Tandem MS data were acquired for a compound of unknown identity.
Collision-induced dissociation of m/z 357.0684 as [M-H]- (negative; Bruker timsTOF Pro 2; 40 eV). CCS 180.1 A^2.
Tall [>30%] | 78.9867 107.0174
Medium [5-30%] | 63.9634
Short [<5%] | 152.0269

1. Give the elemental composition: C15H19ClN2O4S
2. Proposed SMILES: CCS(=O)(=O)CC(=O)NC1CCCN(c2ccccc2Cl)C1=O
